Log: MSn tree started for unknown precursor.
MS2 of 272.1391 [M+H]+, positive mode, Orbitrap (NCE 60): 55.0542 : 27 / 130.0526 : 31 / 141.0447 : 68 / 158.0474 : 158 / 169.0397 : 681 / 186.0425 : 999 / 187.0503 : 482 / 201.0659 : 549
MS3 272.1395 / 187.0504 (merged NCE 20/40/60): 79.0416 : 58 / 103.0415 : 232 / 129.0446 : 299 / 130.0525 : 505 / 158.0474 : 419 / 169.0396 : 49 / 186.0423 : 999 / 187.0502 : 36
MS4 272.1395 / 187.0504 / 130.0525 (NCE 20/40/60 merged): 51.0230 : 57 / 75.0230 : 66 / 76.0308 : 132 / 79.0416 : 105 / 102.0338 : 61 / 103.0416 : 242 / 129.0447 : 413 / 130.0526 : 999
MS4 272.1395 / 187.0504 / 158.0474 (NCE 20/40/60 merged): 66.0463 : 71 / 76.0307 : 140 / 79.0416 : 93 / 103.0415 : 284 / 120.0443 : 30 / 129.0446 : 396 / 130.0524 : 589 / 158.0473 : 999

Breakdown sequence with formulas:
C15H18N3O2+, minus C5H11N gives C10H7N2O2+, minus C2HO2 gives C8H6N2+
C15H18N3O2+, minus C5H11N gives C10H7N2O2+, minus CHO gives C9H6N2O+
{"formula": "C15H17N3O2", "smiles": "COc1ccc2cc(NC(=O)N3CCCC3)ccc2n1"}
